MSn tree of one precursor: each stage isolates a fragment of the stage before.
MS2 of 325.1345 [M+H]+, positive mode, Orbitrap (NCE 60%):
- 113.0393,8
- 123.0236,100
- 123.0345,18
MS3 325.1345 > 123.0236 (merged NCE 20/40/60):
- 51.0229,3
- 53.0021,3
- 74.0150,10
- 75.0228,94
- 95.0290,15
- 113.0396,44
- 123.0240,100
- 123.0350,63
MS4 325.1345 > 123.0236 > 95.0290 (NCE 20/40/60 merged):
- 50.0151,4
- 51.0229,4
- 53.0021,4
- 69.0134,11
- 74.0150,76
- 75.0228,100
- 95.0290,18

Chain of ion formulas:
C19H18FN2O2+ -(C12H14N2O)-> C7H4FO+ -(CO)-> C6H4F+
Formula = C19H17FN2O2
Smiles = O=C(c1ccc(F)cc1)N1CCC(c2nc3ccccc3o2)CC1
